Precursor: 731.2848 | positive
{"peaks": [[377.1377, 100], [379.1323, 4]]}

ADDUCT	[2M+Na]+
NEUTRAL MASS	354.1474
FORMULA	C14H22N6O3S
INSTRUMENT	Bruker timsTOF Pro 2
COLLISION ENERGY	20 eV
CCS	251.0
